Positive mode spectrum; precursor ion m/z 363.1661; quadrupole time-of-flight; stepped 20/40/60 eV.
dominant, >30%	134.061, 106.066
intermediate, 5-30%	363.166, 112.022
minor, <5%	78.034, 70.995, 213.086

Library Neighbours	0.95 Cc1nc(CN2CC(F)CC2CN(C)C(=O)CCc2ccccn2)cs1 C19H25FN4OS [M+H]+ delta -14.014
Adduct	[M+H]+
Formula	C18H23FN4OS
Fragments	134.061 C8H8NO+, 112.022 C5H6NS+, 106.066 C7H8N+
Smiles	Cc1nc(CN2CC(F)CC2CNC(=O)CCc2ccccn2)cs1
